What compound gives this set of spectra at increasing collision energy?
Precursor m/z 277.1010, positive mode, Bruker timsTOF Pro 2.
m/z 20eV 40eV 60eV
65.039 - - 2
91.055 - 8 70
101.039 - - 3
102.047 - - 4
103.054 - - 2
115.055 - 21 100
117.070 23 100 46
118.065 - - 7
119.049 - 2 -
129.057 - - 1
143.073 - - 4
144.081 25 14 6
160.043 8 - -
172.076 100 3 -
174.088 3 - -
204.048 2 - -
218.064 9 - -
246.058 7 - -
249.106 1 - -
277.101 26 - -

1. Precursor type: [M+H]+
2. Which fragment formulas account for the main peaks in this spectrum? 172.076 C11H10NO+; 144.081 C10H10N+; 91.055 C7H7+
3. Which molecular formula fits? C14H16N2O2S
4. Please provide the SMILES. c1(CSCC(=O)NC)coc(-c2ccc(C)cc2)n1
